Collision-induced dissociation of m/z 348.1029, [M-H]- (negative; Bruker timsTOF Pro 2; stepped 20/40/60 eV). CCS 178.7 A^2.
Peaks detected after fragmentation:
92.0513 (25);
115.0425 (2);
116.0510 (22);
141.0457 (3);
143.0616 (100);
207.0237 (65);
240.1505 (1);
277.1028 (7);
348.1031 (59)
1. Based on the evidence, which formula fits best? C16H19N3O4S
2. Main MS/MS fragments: 277.1028 C14H17N2O2S-, 207.0237 C9H7N2O2S-, 143.0616 C9H7N2-
3. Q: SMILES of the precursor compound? CC1CCCN(S(=O)(=O)c2cnn(-c3ccccc3)c2)C1C(=O)O
